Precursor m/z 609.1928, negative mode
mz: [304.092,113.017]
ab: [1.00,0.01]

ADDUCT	[2M-H]-
NEUTRAL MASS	305.0998
FORMULA	C15H16FN3OS
FRAGMENTS	304.092 C15H15FN3OS-
INSTRUMENT	Bruker timsTOF Pro 2
COLLISION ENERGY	20 eV
CCS	242.2
